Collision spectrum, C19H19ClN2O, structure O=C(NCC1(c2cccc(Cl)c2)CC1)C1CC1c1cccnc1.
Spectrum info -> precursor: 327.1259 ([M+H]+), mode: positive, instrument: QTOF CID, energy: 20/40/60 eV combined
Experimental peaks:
30-100%	118.065 [C8H8N+] 327.126 [C19H20ClN2O+]
5-30%	91.054 [C7H7+] 102.047 [C8H6+] 115.054 [C9H7+] 117.058 [C8H7N+] 120.080 [C8H10N+] 125.016 [C7H6Cl+] 129.070 [C10H9+] 130.078 [C10H10+] 137.016 [C8H6Cl+] 146.060 [C9H8NO+] 163.087 [C9H11N2O+]
0-5%	101.039 [C8H5+] 127.055 [C10H7+] 165.047 [C10H10Cl+] 182.074 [C10H13ClN+]
CCS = 175.9
